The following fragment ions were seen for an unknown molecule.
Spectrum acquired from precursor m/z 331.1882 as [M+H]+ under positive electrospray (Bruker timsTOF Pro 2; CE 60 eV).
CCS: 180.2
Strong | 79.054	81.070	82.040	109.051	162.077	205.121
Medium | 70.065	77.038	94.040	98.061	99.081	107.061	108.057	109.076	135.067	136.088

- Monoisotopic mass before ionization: 330.1804
- Parent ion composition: C16H23N6O2+
- Formula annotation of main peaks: 162.077 C7H8N5+, 81.070 C6H9+, 79.054 C6H7+
- Looking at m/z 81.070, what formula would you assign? C6H9+
- What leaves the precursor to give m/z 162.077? C9H15NO2
- Which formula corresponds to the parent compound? C16H22N6O2
- What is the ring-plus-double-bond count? 9
- What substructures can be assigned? amide; alcohol; aniline nitrogen; piperazine
- Which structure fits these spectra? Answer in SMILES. O=C(N1CCN(c2cncc3ncnn23)CC1)C1(O)CCCCC1
